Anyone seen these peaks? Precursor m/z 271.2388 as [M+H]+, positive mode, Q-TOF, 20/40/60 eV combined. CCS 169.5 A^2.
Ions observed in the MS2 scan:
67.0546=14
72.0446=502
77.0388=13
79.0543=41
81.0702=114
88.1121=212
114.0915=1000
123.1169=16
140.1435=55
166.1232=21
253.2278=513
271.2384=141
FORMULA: C15H30N2O2
SMILES: CCN(C(=O)NCCCC1CCCCC1O)C(C)C
